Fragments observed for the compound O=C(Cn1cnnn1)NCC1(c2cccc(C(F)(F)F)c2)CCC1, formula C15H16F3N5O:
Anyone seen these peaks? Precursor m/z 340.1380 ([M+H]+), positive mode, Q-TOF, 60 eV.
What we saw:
109.0453  45 "C7H6F+"
115.0545  3
119.0295  8
128.0623  4
139.0360  7
159.0422  100 "C8H6F3+"
164.0440  3
165.0519  5
Ion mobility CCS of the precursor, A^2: 172.9
